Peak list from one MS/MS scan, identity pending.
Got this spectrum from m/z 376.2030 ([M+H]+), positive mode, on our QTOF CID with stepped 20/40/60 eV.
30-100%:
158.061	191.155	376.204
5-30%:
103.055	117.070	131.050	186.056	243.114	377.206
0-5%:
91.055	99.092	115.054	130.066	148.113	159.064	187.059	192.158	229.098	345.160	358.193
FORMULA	C23H25N3O2
SMILES	CN1CCN(C(=O)Cc2cc3ccccc3c(=O)[nH]2)CC1Cc1ccccc1
